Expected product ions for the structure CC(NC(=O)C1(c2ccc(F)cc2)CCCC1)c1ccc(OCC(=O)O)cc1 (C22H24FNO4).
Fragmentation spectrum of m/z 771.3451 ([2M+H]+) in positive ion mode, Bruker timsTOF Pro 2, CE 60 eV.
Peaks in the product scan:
121.068=3%
163.091=12% (C11H12F+)
179.070=100% (C10H11O3+)
208.110=8%
Ion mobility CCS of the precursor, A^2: 258.2
